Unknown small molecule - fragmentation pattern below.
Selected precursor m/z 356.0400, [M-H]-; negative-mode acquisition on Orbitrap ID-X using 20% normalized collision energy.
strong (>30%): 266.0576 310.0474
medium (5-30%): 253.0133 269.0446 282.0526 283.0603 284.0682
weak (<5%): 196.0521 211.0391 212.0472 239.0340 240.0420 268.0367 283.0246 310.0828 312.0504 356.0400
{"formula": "C17H11NO8", "smiles": "COc1cc(O)cc2c1cc([N+](=O)[O-])c1c(C(=O)O)cc3c(c12)OCO3", "name": "Aristolochic acid d", "main_family": "Aristolochiaceae"}
